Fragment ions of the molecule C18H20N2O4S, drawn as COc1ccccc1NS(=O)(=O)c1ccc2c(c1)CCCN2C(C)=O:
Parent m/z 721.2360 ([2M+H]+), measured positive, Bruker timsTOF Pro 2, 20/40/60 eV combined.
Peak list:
strong (>30%): 361.122 238.053
medium (5-30%): 174.091 148.075
weak (<5%): 190.086 174.096 148.080 138.058 108.045
CCS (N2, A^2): 263.9
